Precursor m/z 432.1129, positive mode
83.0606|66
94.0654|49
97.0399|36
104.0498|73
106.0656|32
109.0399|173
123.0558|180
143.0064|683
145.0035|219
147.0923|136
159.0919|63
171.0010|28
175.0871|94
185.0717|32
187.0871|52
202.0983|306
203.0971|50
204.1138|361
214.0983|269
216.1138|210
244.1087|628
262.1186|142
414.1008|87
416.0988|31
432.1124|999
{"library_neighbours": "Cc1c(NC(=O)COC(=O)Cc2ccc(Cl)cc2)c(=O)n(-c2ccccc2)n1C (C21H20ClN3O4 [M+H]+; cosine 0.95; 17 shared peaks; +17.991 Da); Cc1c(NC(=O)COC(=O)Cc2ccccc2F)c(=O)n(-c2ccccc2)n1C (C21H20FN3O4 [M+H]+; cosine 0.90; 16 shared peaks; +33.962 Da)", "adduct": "[M+H]+", "formula": "C21H19ClFN3O4", "fragments": "414.1008 C21H18ClFN3O3+, 262.1186 C13H16N3O3+, 187.0871 C11H11N2O+, 175.0871 C10H11N2O+, 159.0919 C10H11N2+, 143.0064 C7H5ClF+, 109.0399 C5H5N2O+, 83.0606 C4H7N2+", "smiles": "Cc1c(NC(=O)COC(=O)Cc2c(F)cccc2Cl)c(=O)n(-c2ccccc2)n1C", "name": "[(1,5-dimethyl-3-oxo-2-phenyl-2,3-dihydro-1H-pyrazol-4-yl)carbamoyl]methyl 2-(2-chloro-6-fluorophenyl)acetate", "instrument": "Bruker timsTOF Pro 2", "collision_energy": "20/40/60 eV combined", "ccs": "198.8"}
